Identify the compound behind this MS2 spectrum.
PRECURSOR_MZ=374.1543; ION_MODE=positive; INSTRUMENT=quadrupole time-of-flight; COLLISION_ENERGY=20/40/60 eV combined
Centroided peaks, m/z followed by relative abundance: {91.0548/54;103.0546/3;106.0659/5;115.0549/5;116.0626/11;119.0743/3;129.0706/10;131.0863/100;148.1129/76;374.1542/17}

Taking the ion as [M+H]+, the neutral mass is 374.1543 - 1.0073 = 373.1470 Da.
10 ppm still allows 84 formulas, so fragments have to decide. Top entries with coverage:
C27H19NO +1.0 ppm, 100%
C19H23N3O3S +2.7 ppm, 100%
C11H19N9O6 +3.2 ppm, 100%
C15H23N3O8 -4.0 ppm, 100%
C22H19F4N +4.5 ppm, 100%
Coverage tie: C19H23N3O3S and C27H19NO. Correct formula C19H23N3O3S, mass error +2.7 ppm, RDBE 10.
Here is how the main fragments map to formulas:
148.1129 C10H14N+, loss of C9H10N2O3S
131.0863 C10H11+, loss of C9H13N3O3S
129.0706 C10H9+, loss of C9H15N3O3S
119.0743 C8H9N+, loss of C11H15N2O3S
116.0626 C9H8+, loss of C10H16N3O3S
115.0549 C9H7+, loss of C10H17N3O3S
106.0659 C7H8N+, loss of C12H16N2O3S
103.0546 C8H7+, loss of C11H17N3O3S
91.0548 C7H7+, loss of C12H17N3O3S; benzyl/tropylium
Each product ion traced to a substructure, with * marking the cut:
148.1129 *NC(c1ccccc1)C1CC1
131.0863 *C(c1ccccc1)C1CC1
129.0706 *C(c1ccccc1)C1CC1
119.0743 *NCCc1ccc(*)cc1
The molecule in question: 1-[cyclopropyl(phenyl)methyl]-3-[2-(4-sulfamoylphenyl)ethyl]urea (C19H23N3O3S), SMILES NS(=O)(=O)c1ccc(CCNC(=O)NC(c2ccccc2)C2CC2)cc1.
